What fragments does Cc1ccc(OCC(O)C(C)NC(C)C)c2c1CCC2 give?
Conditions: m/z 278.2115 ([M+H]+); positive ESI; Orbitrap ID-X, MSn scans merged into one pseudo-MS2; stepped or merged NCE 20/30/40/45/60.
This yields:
over 30%:
278.2115
5 to 30%:
44.0494, 70.0649, 72.0805, 86.0963, 91.0539, 105.0696, 130.1225, 131.0853, 145.1010, 146.0725, 161.0961, 173.1326, 201.1274
up to 5%:
112.1120, 119.0854
